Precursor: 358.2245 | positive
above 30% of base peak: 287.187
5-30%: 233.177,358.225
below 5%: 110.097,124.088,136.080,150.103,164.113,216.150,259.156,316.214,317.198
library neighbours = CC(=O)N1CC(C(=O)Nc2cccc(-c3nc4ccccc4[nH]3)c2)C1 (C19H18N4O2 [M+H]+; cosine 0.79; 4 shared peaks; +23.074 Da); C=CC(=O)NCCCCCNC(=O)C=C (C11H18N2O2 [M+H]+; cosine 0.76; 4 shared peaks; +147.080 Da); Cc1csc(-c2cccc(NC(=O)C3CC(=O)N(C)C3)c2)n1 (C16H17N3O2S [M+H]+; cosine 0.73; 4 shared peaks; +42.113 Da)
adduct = [M+H]+
neutral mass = 357.2165
formula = C19H27N5O2
precursor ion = C19H28N5O2+
smiles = CC(=O)N1CC(C(=O)N2C3CCC2CN(c2cc(C)nc(C)n2)CC3)C1
instrument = Bruker timsTOF Pro 2
collision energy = 40 eV
ccs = 174.1
